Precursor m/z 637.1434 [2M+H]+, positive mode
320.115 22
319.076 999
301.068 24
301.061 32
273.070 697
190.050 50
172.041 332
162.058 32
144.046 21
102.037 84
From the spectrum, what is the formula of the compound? C15H14N2O4S
Structure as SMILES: O=C(NC1(C(=O)O)CCSC1)c1cc2ccccc2c(=O)[nH]1
Which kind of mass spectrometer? Bruker timsTOF Pro 2
Which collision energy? 40 eV
CCS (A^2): 249.3
